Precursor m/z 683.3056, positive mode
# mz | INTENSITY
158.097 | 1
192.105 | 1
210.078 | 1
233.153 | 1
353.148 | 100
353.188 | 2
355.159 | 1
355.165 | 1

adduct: [2M+Na]+
formula: C18H22N2O4
smiles: CC1CN(C(=O)Cc2noc3ccccc23)CC2(CCOCC2)O1
name: 2-(1,2-benzoxazol-3-yl)-1-{2-methyl-1,9-dioxa-4-azaspiro[5.5]undecan-4-yl}ethan-1-one
instrument: Bruker timsTOF Pro 2
collision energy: 60 eV
ccs: 259.9
